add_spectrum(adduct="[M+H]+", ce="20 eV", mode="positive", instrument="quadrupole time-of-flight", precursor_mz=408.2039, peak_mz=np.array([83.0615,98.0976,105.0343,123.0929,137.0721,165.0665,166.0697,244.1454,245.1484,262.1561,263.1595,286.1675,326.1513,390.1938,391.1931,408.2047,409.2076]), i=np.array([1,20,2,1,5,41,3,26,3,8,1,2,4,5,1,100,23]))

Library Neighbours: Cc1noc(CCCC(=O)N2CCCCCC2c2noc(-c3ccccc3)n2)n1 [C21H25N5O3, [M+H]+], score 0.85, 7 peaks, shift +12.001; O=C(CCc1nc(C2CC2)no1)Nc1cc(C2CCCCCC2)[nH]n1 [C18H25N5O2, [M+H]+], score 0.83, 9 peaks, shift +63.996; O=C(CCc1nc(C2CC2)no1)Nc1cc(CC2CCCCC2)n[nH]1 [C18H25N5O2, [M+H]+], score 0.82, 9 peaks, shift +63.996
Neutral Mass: 407.1957
Formula: C22H25N5O3
Fragments: 262.1561 C14H20N3O2+; 244.1454 C14H18N3O+; 165.0665 C8H9N2O2+; 137.0721 C7H9N2O+; 98.0976 C6H12N+
Smiles: O=C(CCc1nc(C2CC2)no1)N1CCCCCC1c1noc(-c2ccccc2)n1
